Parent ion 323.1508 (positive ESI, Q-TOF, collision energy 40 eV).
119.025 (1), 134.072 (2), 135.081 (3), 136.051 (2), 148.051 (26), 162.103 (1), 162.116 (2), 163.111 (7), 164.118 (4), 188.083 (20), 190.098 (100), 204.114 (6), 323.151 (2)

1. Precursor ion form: [M+H]+
2. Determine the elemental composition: C18H18N4O2
3. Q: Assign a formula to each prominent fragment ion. 204.114 C11H14N3O+, 190.098 C10H12N3O+, 188.083 C10H10N3O+, 164.118 C9H14N3+, 148.051 C7H6N3O+
4. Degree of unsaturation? 12
5. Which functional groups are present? amide; benzene ring; pyridine; pyrrolidine
6. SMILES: O=C(Cc1noc2ccccc12)Nc1ccc(N2CCCC2)nc1
7. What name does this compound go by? 2-(1,2-benzoxazol-3-yl)-N-[6-(pyrrolidin-1-yl)pyridin-3-yl]acetamide
